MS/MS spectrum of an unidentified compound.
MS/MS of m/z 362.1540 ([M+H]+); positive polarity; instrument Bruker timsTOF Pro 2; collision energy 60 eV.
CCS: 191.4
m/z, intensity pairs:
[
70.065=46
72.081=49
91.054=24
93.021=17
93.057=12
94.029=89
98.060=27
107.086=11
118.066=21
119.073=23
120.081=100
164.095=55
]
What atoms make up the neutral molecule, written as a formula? C18H23N3O3S
Structure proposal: CC(C)c1ccc(NS(=O)(=O)c2c[nH]c(C(=O)N3CCCC3)c2)cc1
